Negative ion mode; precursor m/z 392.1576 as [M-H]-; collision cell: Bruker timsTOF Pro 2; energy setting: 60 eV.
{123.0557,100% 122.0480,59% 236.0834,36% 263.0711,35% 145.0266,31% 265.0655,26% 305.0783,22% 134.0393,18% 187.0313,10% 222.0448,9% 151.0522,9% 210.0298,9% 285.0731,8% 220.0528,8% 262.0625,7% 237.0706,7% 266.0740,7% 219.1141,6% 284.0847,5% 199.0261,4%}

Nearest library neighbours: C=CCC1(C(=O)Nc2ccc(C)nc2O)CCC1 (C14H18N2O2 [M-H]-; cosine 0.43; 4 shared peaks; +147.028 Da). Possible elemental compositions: C12H26F3N5O4S (-2.2 ppm), C20H22F3N3O2 (-3.9 ppm), C15H28N3O7P (-4.1 ppm), C12H29FN3O8P (-7.0 ppm), C11H29FN5O5PS (+9.6 ppm); 99 CHNOPSFCl formulas within 10 ppm. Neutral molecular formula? C20H22F3N3O2. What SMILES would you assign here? Cc1nc(C(=O)N(Cc2ccccc2C(F)(F)F)C2CCCC2)c(=O)[nH]c1C.
